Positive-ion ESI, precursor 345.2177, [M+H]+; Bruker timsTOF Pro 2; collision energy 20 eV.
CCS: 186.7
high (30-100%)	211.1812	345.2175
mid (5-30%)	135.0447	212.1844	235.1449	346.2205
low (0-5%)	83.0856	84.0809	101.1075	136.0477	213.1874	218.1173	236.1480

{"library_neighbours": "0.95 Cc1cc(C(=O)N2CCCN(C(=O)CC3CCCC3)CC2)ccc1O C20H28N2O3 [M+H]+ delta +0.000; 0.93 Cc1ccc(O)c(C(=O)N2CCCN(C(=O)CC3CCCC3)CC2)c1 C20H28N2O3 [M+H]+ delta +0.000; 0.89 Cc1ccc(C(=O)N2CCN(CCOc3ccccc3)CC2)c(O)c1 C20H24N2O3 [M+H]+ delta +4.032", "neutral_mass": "344.2100", "formula": "C20H28N2O3", "precursor_ion": "C20H29N2O3+", "fragments": "235.1449 C13H19N2O2+, 211.1812 C12H23N2O+, 135.0447 C8H7O2+, 84.0809 C5H10N+", "smiles": "C1CCCC(C(=O)NC2CCN(C(=O)c3cc(C)ccc3O)CC2)C1", "name": "N-[1-(2-hydroxy-5-methylbenzoyl)piperidin-4-yl]cyclohexanecarboxamide"}
